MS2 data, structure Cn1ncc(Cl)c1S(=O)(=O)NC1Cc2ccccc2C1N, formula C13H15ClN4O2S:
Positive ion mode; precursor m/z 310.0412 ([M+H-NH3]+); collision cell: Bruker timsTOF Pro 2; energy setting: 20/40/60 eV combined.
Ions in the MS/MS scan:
73.9804 27
77.0398 102 C6H5+
80.0379 68 C4H4N2+
103.0550 723 C8H7+
130.0658 999 C9H8N+
131.0015 21
178.9675 46 C4H4ClN2O2S+
246.0802 38
310.0417 126 C13H13ClN3O2S+
